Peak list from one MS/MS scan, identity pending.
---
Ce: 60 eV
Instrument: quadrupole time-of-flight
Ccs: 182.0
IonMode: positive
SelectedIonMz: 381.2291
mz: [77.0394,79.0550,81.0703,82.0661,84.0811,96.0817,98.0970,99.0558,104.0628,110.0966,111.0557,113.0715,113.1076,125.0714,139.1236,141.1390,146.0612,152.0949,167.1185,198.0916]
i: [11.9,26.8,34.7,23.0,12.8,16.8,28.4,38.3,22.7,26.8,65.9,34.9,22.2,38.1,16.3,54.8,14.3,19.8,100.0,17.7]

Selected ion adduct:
[M+H]+
Neutral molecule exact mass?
380.2212
Give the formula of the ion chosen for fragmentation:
C22H29N4O2+
Peak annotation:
167.1185 C9H15N2O+, 141.1390 C8H17N2+, 113.0715 C5H9N2O+, 111.0557 C5H7N2O+, 99.0558 C4H7N2O+
m/z 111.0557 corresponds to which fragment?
C5H7N2O+
m/z 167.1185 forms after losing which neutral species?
C13H14N2O
What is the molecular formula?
C22H28N4O2
Compute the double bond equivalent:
11
Identify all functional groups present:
tertiary amine; urea; benzene ring; pyridine; pyrrolidine
Elucidated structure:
CN1C2CCC1CN(C(=O)NCc1ccc(Cn3ccccc3=O)cc1)CC2
